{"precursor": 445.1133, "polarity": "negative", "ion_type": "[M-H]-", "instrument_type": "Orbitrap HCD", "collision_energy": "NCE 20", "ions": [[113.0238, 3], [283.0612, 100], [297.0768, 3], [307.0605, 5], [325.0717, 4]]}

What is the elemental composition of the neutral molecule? C22H22O10. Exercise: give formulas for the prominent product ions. 325.0717 C18H13O6-; 307.0605 C18H11O5-; 297.0768 C17H13O5-; 283.0612 C16H11O5-. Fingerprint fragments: 113.0238 = hexuronic-acid or hexose ring fragment. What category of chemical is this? Benzenoids / Anthracenes. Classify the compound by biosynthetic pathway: Polyketides / Polycyclic aromatic polyketides. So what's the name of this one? Rheochrysin. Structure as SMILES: COc1cc(OC2OC(CO)C(O)C(O)C2O)c2c(c1)C(=O)c1cc(C)cc(O)c1C2=O. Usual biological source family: Polygonaceae.
